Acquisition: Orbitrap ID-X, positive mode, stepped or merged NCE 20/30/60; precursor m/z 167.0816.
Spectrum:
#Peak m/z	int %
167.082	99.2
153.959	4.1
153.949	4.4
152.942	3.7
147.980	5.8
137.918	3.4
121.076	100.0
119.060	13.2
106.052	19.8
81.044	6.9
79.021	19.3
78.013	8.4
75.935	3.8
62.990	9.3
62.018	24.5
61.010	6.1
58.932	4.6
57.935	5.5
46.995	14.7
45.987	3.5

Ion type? [M+H]+. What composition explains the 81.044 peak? C4H5N2+. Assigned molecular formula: C8H10N2O2. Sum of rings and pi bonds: 5. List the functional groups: carboxylic acid, imidazole. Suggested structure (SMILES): O=C(O)C1CCCn2ccnc21.
